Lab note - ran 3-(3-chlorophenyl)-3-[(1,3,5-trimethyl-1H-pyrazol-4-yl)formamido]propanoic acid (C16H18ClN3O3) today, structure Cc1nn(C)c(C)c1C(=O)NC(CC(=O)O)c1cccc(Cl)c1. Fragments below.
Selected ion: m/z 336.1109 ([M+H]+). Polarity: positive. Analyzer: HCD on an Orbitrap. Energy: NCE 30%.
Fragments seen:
ProductMz,I(rel) [%],Annotation
111.092,35,C6H11N2+
137.071,100,C7H9N2O+
141.010,5,
154.098,3,C7H12N3O+
276.090,6,C14H15ClN3O+
336.111,14,C16H19ClN3O3+
